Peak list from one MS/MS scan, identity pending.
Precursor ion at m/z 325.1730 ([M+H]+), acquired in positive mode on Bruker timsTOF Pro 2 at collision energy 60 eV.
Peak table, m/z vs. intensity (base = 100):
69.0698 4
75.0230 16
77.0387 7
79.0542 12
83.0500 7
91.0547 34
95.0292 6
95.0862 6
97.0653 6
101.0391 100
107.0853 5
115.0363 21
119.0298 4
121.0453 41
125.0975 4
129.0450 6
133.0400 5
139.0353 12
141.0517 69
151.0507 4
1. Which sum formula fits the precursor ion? C17H23F2N2O2+
2. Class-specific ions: 91.0547 = benzyl/tropylium; 77.0387 = phenyl
3. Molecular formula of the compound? C17H22F2N2O2
4. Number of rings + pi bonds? 7
5. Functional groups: urea, benzene ring, aryl fluoride
6. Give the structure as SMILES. CC(NC(=O)NC1C2CCOC2C1(C)C)c1ccc(F)c(F)c1
